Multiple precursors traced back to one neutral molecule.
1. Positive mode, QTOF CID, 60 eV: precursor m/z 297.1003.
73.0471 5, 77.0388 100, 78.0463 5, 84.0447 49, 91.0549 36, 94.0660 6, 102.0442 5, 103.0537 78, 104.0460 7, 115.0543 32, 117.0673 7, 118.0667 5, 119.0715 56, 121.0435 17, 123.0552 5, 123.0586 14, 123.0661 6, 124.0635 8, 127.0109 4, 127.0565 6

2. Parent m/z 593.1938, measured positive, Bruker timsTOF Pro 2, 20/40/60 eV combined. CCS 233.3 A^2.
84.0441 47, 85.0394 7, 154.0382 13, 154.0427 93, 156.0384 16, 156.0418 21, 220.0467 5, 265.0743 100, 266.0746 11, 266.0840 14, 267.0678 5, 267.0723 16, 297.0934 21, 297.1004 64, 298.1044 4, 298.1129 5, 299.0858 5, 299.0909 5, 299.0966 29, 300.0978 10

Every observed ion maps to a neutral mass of 296.0930 from 297.1003 as [M+H]+, 296.0933 from 593.1938 as [2M+H]+.
{"formula": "C14H17ClN2O3", "fragments": "from the [M+H]+ precursor, 115.0543 C9H7+, 103.0537 C8H7+, 91.0549 C7H7+, 84.0447 C4H6NO+, 77.0388 C6H5+", "smiles": "COC(CNC(=O)C1CCC(=O)N1)c1cccc(Cl)c1"}
